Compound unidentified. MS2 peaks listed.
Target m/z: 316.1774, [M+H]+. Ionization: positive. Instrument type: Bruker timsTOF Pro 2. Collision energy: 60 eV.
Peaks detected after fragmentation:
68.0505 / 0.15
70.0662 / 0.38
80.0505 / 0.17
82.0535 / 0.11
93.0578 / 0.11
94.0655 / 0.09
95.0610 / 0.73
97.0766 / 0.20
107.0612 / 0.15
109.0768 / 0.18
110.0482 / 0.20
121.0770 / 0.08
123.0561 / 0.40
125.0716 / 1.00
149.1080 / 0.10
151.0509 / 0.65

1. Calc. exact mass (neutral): 315.1695
2. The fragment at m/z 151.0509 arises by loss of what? C9H15N3
3. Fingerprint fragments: 70.0662 = pyrrolinium (proline/pyrrolidine immonium)
4. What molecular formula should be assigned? C16H21N5O2
5. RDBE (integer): 9
6. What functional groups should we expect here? urea, pyridine, pyrrolidine, pyrazole
7. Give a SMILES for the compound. Cc1n[nH]c(C)c1C1CCCN1C(=O)Nc1cccn(C)c1=O
